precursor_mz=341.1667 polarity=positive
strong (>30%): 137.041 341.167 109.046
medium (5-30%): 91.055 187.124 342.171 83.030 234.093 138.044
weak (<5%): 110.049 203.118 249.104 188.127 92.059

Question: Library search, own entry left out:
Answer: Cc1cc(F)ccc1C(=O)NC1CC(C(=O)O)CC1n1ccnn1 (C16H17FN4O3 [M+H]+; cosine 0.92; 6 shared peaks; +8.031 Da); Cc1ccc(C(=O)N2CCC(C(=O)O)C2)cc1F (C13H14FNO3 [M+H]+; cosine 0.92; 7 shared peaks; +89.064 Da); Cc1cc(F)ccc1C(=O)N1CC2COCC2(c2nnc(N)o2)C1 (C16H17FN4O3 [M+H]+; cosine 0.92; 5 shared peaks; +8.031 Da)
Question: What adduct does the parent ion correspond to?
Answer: [M+H]+
Question: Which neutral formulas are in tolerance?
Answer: C12H23ClF2N6O (+1.3 ppm), C20H21FN2O2 (+2.1 ppm), C17H25FN2O2S (-7.8 ppm), C14H26ClFN2O4 (+8.6 ppm), C13H26FN2O5P (+9.1 ppm); 47 CHNOPSFCl formulas within 10 ppm
Question: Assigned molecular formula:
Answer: C20H21FN2O2
Question: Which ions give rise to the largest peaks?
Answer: 234.093 C13H13FNO2+; 137.041 C8H6FO+; 109.046 C7H6F+
Question: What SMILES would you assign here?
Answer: Cc1ccc(C(=O)N2CCC(C(=O)NCc3ccccc3)C2)cc1F
Question: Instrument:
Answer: Bruker timsTOF Pro 2
Question: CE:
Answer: stepped 20/40/60 eV
Question: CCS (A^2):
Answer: 185.2
